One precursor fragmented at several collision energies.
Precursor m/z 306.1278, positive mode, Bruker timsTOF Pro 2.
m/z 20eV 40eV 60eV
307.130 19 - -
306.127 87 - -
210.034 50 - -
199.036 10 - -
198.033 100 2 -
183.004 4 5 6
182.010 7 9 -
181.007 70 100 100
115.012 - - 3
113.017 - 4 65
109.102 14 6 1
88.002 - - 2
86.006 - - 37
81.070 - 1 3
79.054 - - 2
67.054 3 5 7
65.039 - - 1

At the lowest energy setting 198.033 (C7H8N3O2S+) is the base peak; at the highest, 181.007 (C7H5N2O2S+) is.
adduct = [M+H]+
formula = C15H19N3O2S
smiles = C1(CCNC(=O)c2cnc3n(c2=O)CCS3)=CCCCC1
